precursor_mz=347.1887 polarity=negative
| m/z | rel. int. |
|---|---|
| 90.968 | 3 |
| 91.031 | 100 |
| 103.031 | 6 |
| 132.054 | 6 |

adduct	[M-H]-
candidate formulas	C9H27F2N8O2P (-0.8 ppm), C18H33FOS2 (+0.8 ppm), C11H25FN10S (-2.5 ppm), C21H24N4O (+2.8 ppm), C18H28N4OS (-6.9 ppm); 32 CHNOPSFCl formulas within 10 ppm
formula	C21H24N4O
fragments	103.031 C6H3N2-
rdbe	12
smiles	Cc1cccc(C2(C(=O)NCCc3nnc4ccccn34)CCCC2)c1
instrument	Bruker timsTOF Pro 2
collision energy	60 eV
ccs	190.1
